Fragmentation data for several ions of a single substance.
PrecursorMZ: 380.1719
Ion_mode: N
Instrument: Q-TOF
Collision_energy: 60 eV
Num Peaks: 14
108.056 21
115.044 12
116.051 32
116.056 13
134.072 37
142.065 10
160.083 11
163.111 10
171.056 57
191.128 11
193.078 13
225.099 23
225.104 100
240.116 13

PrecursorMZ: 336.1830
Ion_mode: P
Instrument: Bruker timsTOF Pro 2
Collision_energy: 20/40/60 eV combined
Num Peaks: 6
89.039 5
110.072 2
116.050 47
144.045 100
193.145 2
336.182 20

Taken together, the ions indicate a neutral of 335.1737 from 380.1719 as [M+HCOO]-; 335.1757 from 336.1830 as [M+H]+.
{"formula": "C19H21N5O", "fragments": "from the [M+H]+ precursor, 144.045 C9H6NO+; 116.050 C8H6N+", "smiles": "Cc1ccc(NC2CCN(C(=O)c3ccc4cc[nH]c4c3)CC2)nn1", "name": "N-[1-(1H-indole-6-carbonyl)piperidin-4-yl]-6-methylpyridazin-3-amine"}
